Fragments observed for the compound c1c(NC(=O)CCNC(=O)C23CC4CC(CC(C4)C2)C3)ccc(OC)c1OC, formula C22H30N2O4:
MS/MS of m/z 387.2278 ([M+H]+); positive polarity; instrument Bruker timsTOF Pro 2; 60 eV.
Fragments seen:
tall, over 30% | 135.117
medium, 5 to 30% | 93.071, 107.086
short, up to 5% | 79.055, 180.138
CCS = 205.3
